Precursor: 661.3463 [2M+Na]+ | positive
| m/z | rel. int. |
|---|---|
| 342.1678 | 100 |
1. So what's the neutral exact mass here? 319.1784
2. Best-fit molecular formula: C18H25NO4
3. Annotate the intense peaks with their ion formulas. 342.1678 C18H25NNaO4+
4. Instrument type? Bruker timsTOF Pro 2
5. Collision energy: 60 eV
6. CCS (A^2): 253.9
